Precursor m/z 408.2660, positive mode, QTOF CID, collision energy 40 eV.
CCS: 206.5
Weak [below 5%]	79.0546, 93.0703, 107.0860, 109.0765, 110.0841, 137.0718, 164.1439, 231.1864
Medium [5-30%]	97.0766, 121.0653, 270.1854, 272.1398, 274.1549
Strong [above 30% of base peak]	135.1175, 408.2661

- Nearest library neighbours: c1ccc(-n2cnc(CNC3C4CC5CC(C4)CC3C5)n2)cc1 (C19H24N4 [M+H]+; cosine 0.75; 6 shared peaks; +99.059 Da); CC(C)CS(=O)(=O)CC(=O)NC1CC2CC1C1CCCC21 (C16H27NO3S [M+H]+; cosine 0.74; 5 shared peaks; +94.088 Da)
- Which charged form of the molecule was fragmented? [M+H]+
- What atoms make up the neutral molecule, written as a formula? C25H33N3O2
- What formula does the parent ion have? C25H34N3O2+
- Which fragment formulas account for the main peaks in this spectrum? 274.1549 C15H20N3O2+; 272.1398 C15H18N3O2+; 270.1854 C18H24NO+; 135.1175 C10H15+; 121.0653 C8H9O+; 110.0841 C6H10N2+; 107.0860 C8H11+; 97.0766 C5H9N2+
- Assigned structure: COc1cccc(CN(C(=O)Cn2cc(C)nc2C)C23CC4CC(CC(C4)C2)C3)c1
